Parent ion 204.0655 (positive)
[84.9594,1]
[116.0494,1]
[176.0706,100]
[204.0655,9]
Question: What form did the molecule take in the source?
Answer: [M+H]+
Question: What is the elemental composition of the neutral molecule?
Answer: C11H9NO3
Question: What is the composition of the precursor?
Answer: C11H10NO3+
Question: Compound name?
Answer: 6-methyl-4-oxo-1,4-dihydroquinoline-2-carboxylic acid
Question: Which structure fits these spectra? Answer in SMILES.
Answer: c12cc(C)ccc1[nH]c(C(=O)O)cc2=O
Question: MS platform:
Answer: Orbitrap ID-X
Question: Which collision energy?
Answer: NCE 30%
